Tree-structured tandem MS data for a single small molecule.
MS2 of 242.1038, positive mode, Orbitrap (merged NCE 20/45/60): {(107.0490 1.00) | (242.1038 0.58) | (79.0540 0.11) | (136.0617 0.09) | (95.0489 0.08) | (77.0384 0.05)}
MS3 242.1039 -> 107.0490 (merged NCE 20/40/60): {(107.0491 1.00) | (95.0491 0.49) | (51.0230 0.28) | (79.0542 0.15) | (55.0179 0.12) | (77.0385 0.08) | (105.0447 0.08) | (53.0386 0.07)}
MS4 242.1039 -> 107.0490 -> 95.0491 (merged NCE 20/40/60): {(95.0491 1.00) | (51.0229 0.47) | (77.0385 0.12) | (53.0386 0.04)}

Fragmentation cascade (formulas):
C12H12N5O+ -(C5H5N5)-> C7H7O+ -(C)-> C6H7O+
Which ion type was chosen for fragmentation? [M+H]+
Predicted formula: C12H11N5O
Annotated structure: c1ccc(O)cc1CNc1ncnc2nc[nH]c12
